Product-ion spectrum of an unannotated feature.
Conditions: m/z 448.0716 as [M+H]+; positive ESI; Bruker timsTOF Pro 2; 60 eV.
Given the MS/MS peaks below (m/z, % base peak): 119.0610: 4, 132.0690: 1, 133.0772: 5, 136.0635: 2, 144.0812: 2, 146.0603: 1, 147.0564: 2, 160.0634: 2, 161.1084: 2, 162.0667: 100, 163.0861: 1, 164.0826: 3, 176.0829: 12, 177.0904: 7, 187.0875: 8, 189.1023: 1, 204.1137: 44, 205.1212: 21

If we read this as [M+H]+, the neutral should be 448.0716 - 1.0073 = 447.0643 Da.
Accurate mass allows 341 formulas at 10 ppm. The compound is C18H17ClF3N3O3S (+2.7 ppm, 10 rings plus double bonds).
Main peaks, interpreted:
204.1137 C11H14N3O+, loss of C7H4ClF3O2S
162.0667 C8H8N3O+, loss of C10H10ClF3O2S
Interpreted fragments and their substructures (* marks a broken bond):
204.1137 *Nc1cc(C(N)=O)ccc1N1CCCC1
In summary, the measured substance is NC(=O)c1ccc(N2CCCC2)c(NS(=O)(=O)c2ccc(Cl)c(C(F)(F)F)c2)c1, of composition C18H17ClF3N3O3S.
